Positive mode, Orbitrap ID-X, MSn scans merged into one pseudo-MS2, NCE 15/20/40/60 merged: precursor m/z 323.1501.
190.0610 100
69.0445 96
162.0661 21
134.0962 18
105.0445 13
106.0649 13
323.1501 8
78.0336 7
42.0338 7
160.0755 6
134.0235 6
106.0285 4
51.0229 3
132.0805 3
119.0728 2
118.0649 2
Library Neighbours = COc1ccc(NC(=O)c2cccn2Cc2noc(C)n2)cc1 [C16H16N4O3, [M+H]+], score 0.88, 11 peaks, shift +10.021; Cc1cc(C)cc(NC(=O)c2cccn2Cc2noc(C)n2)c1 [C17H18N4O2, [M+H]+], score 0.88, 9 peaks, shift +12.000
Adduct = [M+H]+
Candidate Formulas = C18H18N4O2 (-0.5 ppm), C9H20FN8O2P (-0.8 ppm), C13H18F4N4O (+3.6 ppm); 21 CHNOPSFCl formulas within 5 ppm
Formula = C18H18N4O2
Rdbe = 12
Smiles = Cc1nc(Cn2cccc2C(=O)N2c3ccccc3CC2C)no1
Name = 2-METHYL-1-{1-[(5-METHYL-1,2,4-OXADIAZOL-3-YL)METHYL]-1H-PYRROLE-2-CARBONYL}-2,3-DIHYDRO-1H-INDOLE
